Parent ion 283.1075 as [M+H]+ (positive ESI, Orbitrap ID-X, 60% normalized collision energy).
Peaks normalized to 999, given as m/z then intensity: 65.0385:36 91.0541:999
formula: C16H14N2O3
smiles: O=C(O)COc1nn(Cc2ccccc2)c2ccccc12
name: bendazac
